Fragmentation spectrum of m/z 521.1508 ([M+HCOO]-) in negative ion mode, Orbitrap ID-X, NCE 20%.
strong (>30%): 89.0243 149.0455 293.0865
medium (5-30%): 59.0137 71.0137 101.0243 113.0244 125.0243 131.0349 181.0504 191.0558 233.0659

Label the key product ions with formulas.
293.0865 C11H17O9-; 181.0504 C9H9O4-; 149.0455 C5H9O5-; 131.0349 C5H7O4-; 125.0243 C6H5O3-; 89.0243 C3H5O3-; 71.0137 C3H3O2-; 59.0137 C2H3O2-
Neutral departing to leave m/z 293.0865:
C10H12O6
Proposed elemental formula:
C20H28O13
In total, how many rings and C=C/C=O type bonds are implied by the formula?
7
2D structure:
COC(=O)c1ccc(OC)cc1OC1OC(COC2OCC(O)C(O)C2O)C(O)C(O)C1O
Proposed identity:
Primeverin
